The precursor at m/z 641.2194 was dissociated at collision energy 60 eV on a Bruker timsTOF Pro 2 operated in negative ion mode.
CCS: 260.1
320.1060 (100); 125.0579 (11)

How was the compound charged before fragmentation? [2M-H]-
Monoisotopic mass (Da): 321.1132
Candidate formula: C17H20ClNO3
Write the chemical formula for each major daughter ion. 320.1060 C17H19ClNO3-
Degree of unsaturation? 8
